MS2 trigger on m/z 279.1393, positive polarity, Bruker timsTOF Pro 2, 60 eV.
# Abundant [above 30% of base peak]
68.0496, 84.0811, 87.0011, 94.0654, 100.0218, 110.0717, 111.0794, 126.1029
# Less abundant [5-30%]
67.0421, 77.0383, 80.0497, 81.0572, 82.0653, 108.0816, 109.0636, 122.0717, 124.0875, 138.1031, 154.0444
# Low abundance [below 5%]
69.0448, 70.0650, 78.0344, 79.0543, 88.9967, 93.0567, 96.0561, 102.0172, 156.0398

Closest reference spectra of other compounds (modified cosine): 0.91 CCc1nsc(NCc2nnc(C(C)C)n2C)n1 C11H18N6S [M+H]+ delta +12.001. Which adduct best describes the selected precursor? [M+H]+. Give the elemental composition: C12H18N6S. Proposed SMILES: CC(C)c1nnc(CNc2nc(C3CC3)ns2)n1C.
